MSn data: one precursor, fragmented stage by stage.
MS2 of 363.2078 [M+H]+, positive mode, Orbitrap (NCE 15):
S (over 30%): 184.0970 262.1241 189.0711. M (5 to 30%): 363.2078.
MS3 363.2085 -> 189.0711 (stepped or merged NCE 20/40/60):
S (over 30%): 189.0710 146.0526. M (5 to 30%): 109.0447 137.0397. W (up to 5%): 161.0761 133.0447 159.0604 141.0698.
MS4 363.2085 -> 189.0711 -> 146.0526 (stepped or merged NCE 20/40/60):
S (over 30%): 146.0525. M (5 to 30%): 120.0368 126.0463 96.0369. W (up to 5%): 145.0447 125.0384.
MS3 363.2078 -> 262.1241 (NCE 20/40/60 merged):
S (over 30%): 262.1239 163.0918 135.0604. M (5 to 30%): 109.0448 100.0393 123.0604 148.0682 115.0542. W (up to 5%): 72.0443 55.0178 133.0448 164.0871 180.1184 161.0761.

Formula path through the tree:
C20H28FN2O3+ -(C8H18N2O2)-> C12H10FO+ -(C2H3O)-> C10H7F+
C20H28FN2O3+ -(C5H11NO)-> C15H17FNO2+
Composition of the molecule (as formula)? C20H27FN2O3
Report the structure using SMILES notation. CC1Cc2cc(F)ccc2C(C)N1C(=O)CCC(=O)N1CCC(O)CC1
